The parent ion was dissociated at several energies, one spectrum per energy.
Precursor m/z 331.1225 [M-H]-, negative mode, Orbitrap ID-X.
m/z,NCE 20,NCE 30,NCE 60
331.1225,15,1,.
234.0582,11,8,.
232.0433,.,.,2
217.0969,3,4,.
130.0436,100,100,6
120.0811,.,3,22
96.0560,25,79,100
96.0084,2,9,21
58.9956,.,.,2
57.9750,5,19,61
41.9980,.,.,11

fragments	57.9750 CNS-; 41.9980 CNO-
formula	C16H20N4O2S
smiles	Cc1cc(C)cc(NC(=O)CC2SC(NN=C(C)C)=NC2=O)c1
